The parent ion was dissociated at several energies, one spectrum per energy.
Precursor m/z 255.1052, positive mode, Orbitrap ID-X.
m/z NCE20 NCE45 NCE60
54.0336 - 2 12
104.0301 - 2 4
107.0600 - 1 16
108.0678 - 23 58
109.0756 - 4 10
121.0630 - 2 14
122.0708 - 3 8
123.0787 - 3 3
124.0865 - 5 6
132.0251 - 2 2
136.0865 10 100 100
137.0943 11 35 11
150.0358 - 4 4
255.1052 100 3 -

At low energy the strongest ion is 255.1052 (C11H13F2N4O+), but at high energy 136.0865 (C7H10N3+) outgrows it.
1. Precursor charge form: [M+H]+
2. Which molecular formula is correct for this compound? C11H12F2N4O
3. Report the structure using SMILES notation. CCc1cc(NCc2cc(C(F)F)on2)ncn1
